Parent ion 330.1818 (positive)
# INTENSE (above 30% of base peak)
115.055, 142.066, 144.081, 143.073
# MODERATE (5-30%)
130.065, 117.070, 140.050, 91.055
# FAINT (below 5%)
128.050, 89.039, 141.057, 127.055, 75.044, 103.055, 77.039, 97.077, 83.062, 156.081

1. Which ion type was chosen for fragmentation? [M+H]+
2. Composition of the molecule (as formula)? C18H23N3O3
3. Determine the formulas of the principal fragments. 144.081 C10H10N+; 143.073 C10H9N+; 142.066 C10H8N+; 140.050 C10H6N+; 130.065 C9H8N+
4. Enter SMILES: COC(OC)C(=O)N1CCN(Cc2cnc3ccccc3c2)CC1
5. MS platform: Bruker timsTOF Pro 2
6. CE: 60 eV
7. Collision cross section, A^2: 182.9
